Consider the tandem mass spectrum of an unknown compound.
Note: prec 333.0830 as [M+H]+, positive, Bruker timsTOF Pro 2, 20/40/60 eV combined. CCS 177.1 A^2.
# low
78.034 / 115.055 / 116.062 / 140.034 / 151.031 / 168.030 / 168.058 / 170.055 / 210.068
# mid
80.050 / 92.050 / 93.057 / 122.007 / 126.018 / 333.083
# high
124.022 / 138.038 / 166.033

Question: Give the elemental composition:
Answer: C17H17ClN2OS
Question: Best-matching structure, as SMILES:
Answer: O=C(CSCc1ccccn1)NC1CC1c1ccccc1Cl
